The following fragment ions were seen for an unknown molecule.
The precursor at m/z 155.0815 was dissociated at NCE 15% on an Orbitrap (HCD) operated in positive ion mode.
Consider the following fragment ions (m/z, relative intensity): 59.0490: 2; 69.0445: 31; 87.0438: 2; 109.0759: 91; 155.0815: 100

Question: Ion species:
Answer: [M+H]+
Question: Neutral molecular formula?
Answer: C7H10N2O2
Question: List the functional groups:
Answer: carboxylic acid, pyrazole
Question: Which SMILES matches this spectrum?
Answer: CC(C)(C(=O)O)n1cccn1
Question: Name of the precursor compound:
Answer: 2-methyl-2-(1H-pyrazol-1-yl)propanoic acid
